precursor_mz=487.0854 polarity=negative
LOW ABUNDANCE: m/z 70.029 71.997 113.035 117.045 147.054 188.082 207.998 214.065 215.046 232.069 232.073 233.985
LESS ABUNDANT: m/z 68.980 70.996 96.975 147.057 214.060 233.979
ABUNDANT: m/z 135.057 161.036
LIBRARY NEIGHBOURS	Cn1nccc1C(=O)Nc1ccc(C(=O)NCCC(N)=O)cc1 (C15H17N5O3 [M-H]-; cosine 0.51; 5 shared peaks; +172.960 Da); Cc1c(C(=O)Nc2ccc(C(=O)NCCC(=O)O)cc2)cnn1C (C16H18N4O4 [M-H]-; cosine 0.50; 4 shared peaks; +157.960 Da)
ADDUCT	[M+HCOO]-
FORMULA	C21H19ClN4O3S
SMILES	C(CNC(=O)c1cccc(NC(=O)Cc2csc(-c3ccccc3Cl)n2)c1)C(N)=O
INSTRUMENT	Bruker timsTOF Pro 2
COLLISION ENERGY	60 eV
CCS	221.1
